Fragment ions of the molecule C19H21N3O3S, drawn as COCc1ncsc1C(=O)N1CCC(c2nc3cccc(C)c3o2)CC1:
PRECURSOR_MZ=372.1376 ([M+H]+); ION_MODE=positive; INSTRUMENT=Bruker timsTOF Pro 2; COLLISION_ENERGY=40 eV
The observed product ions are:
above 30% of base peak: m/z 126.0015 [C5H4NOS+] / 207.0594 [C10H11N2OS+] / 340.1124 [C18H18N3O2S+]
5-30%: m/z 80.0505 [C5H6N+] / 98.0066 [C4H4NS+] / 189.0487 [C10H9N2S+] / 200.1070 [C13H14NO+] / 202.0328 / 214.1110 [C13H14N2O+] / 245.0385
below 5%: m/z 153.0130 [C6H5N2OS+] / 231.0588
CCS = 183.7
